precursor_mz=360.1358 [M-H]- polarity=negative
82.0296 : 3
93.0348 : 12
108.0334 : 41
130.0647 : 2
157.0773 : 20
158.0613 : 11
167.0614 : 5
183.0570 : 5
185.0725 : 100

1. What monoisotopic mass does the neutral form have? 361.1426
2. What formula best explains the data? C21H19N3O3
3. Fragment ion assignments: 185.0725 C11H9N2O-; 183.0570 C11H7N2O-; 167.0614 C11H7N2-; 158.0613 C10H8NO-; 157.0773 C10H9N2-; 108.0334 C5H4N2O-; 93.0348 C6H5O-
4. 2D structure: O=C(CCNC(=O)c1ccccc1)Nc1cccnc1Oc1ccccc1
5. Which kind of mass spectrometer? Bruker timsTOF Pro 2
6. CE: 60 eV
7. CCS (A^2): 185.2
